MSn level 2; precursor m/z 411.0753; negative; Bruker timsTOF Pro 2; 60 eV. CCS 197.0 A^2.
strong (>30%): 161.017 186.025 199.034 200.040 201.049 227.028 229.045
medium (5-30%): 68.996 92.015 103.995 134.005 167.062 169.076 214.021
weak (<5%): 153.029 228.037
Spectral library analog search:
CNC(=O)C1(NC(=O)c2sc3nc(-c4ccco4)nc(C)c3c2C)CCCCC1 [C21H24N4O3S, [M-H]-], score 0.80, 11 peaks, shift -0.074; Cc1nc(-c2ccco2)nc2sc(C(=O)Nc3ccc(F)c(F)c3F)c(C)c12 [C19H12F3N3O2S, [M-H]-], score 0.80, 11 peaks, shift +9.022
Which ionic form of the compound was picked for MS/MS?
[M-H]-
What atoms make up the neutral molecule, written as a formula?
C17H15F3N4O3S
Inferred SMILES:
Cc1nc(-c2ccco2)nc2sc(C(=O)NCC(=O)NCC(F)(F)F)c(C)c12
